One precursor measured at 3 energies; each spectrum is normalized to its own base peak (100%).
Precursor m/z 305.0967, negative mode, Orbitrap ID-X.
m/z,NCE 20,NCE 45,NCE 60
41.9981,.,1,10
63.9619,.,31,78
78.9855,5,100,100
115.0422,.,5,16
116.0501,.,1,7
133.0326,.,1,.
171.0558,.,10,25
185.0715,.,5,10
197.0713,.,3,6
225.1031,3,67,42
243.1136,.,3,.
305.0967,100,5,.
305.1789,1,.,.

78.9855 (CH3O2S-) becomes the base peak at high energy, while 305.0967 (C15H17N2O3S-) holds that role at low energy.
Precursor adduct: [M-H]-. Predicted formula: C15H18N2O3S. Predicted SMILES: CS(=O)(=O)C1CCCN(C(=O)c2ccc3cc[nH]c3c2)C1.
